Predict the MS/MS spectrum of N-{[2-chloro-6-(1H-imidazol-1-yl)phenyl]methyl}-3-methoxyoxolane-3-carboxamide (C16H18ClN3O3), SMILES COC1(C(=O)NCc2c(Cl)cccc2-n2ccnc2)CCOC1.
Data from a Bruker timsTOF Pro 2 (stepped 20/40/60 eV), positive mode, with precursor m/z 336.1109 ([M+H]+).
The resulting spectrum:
w (below 5%): 97.029, 128.050, 129.057, 137.017, 155.061, 208.064, 304.085
m (5-30%): 164.027, 191.038, 234.044
s (above 30% of base peak): 156.069, 336.113
